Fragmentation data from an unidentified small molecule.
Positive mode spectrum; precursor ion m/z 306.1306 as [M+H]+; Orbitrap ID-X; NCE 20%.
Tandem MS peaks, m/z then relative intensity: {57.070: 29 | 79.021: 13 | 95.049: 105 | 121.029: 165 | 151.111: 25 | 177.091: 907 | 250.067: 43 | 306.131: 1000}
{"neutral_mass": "305.1227", "fragments": "177.091 C11H13O2+, 121.029 C7H5O2+, 95.049 C6H7O+", "formula": "C17H17F2NO2", "class": "Anilides", "groups": "amide; benzene ring; aryl fluoride", "smiles": "Fc1cc(F)ccc1NC(=O)c1ccc(OCCCC)cc1"}
